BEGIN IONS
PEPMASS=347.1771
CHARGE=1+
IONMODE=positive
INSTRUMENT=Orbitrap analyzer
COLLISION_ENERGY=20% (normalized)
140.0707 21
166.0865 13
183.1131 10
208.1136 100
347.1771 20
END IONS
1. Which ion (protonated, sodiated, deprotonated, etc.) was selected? [M+H]+
2. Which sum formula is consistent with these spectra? C19H23FN2O3
3. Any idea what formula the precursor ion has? C19H24FN2O3+
4. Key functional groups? amide; methoxy; benzene ring; pyridine; aryl fluoride
5. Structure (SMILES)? N(CCn1c(C)cc(OC)cc1=O)C(=O)CCc1ccc(F)c(C)c1
